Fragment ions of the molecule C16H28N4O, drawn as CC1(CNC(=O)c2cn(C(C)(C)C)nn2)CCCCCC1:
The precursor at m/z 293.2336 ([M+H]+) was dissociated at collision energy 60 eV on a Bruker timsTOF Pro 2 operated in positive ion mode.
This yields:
Large: m/z 96.020 81.070
Medium: m/z 79.055 77.040 83.086 82.029 85.040 91.055 70.030 68.013 105.071 152.145 93.070 94.066 95.086 108.082
Small: m/z 107.087 71.061 82.066 69.070
CCS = 181.7
